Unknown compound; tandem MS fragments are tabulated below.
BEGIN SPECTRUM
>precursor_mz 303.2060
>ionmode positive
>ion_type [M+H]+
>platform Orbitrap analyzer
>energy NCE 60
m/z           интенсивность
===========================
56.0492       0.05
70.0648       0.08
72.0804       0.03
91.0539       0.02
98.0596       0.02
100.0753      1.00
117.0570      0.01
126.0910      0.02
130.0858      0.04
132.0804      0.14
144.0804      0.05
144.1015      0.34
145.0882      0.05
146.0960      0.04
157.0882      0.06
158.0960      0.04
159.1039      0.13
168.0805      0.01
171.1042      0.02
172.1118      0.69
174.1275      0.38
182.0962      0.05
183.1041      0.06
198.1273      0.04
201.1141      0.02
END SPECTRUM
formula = C18H26N2O2
smiles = Cc1ccc2c(c1)c(C)c(C)n2CC(O)CN1CCOCC1
